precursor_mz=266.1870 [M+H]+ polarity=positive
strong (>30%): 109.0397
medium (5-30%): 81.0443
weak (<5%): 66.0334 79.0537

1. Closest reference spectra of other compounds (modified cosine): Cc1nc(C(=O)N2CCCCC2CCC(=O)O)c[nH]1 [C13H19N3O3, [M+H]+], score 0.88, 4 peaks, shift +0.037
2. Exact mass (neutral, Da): 265.1790
3. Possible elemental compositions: C7H23N9S (0.0 ppm), C11H24FN3O3 (-1.7 ppm), C14H23N3O2 (+2.6 ppm), C9H24ClN7 (+5.9 ppm), C7H20FN9O (+8.4 ppm); 7 CHNOPSFCl formulas within 10 ppm
4. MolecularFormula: C14H23N3O2
5. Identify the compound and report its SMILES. Cc1nc(C(=O)NCC2CCOC2C(C)(C)C)c[nH]1
6. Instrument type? Bruker timsTOF Pro 2
7. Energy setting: 60 eV
8. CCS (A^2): 168.6
